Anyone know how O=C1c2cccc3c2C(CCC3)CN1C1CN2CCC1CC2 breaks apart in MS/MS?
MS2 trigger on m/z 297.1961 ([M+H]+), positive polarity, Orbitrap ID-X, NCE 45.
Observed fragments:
{mz[55.0542]=0.04, mz[56.0495]=0.08, mz[68.0494]=0.05, mz[79.0541]=0.02, mz[81.0698]=0.15, mz[82.0651]=0.21, mz[93.0698]=0.03, mz[110.0964]=1.00, mz[188.1070]=0.14, mz[200.1070]=0.05, mz[297.1962]=0.52}
